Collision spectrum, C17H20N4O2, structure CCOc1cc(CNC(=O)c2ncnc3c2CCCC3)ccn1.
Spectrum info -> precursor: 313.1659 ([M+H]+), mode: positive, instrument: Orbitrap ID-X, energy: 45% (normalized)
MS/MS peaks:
133.0759(100.0%) 267.1244(26.1%) 179.0816(23.8%) 285.1351(23.3%) 108.0443(19.3%) 80.0493(13.8%) 79.0541(8.9%) 241.1450(7.8%) 239.1293(6.8%) 106.0650(6.1%) 135.0916(5.3%) 151.0866(4.7%) 161.0709(4.6%) 190.0976(4.6%) 313.1664(3.8%) 124.0630(3.6%)
